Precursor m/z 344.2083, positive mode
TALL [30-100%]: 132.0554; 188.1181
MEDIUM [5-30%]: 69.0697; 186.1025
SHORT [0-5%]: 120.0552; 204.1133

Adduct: [M+H]+
Formula: C18H25N5O2
Fragments: 132.0554 C7H6N3+, 120.0552 C6H6N3+, 69.0697 C5H9+
Name: N-BUTYL-N-METHYL-3-[2-(PIPERIDIN-1-YL)PYRIDIN-4-YL]-1,2,4-OXADIAZOLE-5-CARBOXAMIDE
Smiles: CCCCN(C)C(=O)c1nc(-c2ccnc(N3CCCCC3)c2)no1
Instrument: Orbitrap ID-X
Collision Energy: NCE 60
